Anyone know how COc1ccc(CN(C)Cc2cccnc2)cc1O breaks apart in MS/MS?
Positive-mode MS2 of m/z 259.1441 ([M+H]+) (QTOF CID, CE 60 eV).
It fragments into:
strong (>30%): 94.0418 [C6H6O+] 122.0370 [C7H6O2+]
medium (5-30%): 137.0602 [C8H9O2+] 66.0468 [C5H6+] 93.0581 [C6H7N+] 65.0388 [C5H5+] 77.0391 [C6H5+]
weak (<5%): 80.0492 [C5H6N+] 79.0548 [C6H7+]
